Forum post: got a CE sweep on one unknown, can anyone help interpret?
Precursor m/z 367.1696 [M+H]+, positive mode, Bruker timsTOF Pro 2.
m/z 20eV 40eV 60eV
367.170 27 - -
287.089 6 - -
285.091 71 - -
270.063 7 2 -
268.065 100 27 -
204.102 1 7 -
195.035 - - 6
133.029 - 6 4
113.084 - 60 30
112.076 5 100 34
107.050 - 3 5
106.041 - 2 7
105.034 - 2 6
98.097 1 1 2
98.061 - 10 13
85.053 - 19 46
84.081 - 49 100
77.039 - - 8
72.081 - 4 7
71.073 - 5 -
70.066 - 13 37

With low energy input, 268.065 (C12H14NO4S+) is the prominent product ion; with high energy input, 84.081 (C5H10N+) is.
Q: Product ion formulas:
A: 285.091 C12H17N2O4S+, 268.065 C12H14NO4S+, 113.084 C6H11NO+, 112.076 C6H10NO+, 98.061 C5H8NO+, 85.053 C4H7NO+, 84.081 C5H10N+, 70.066 C4H8N+
Q: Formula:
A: C18H26N2O4S
Q: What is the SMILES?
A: S(=O)(=O)(NC1CCCCC1)c1ccc(OCC(=O)N2CCCC2)cc1
